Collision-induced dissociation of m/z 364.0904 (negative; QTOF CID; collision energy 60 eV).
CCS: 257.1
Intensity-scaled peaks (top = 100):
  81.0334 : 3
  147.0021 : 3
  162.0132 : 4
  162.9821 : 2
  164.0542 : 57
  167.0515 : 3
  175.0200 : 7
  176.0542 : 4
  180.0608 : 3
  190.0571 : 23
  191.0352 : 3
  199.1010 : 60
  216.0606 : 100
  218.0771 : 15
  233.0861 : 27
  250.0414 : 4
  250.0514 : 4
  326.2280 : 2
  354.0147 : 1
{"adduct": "[M-H]-", "formula": "C15H19N5O2S2", "smiles": "CC(Sc1nc(N)c2c3c(sc2n1)CCCCC3)C(=O)NC(N)=O"}
